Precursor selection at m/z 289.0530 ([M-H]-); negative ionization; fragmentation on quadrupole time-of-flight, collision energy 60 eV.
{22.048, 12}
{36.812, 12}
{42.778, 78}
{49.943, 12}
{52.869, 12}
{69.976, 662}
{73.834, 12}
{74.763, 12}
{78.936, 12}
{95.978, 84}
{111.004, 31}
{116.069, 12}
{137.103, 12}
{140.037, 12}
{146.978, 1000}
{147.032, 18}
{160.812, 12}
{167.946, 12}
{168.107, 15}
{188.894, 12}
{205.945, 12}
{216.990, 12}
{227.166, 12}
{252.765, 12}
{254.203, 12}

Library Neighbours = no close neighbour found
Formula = C10H15ClN4O2S
Fragments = 146.978 C4H4ClN2S-
Smiles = Cc1nsc(NC(=O)NCC(C)(C)C(N)=O)c1Cl
